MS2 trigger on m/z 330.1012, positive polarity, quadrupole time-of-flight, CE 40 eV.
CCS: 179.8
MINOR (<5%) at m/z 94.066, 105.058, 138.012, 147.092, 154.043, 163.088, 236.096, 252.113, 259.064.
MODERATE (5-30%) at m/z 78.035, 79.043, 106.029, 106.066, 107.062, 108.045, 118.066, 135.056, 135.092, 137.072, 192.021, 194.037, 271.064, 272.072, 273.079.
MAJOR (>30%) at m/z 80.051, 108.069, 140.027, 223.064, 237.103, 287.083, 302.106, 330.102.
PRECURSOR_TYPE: [M+H]+. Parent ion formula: C17H17ClN3O2+. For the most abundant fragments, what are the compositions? 302.106 C16H17ClN3O+, 272.072 C15H13ClN2O+, 223.064 C11H12ClN2O+, 140.027 C7H7ClN+, 137.072 C7H9N2O+, 108.069 C6H8N2+, 80.051 C5H6N+, 79.043 C5H5N+. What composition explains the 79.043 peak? C5H5N+. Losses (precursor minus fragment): CO (carbon monoxide) to 302.106. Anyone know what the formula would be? C17H16ClN3O2. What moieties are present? amide; lactam; benzene ring; pyridine; aryl chloride. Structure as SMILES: CN(C(=O)c1ccncc1)C1CCN(c2ccccc2Cl)C1=O.
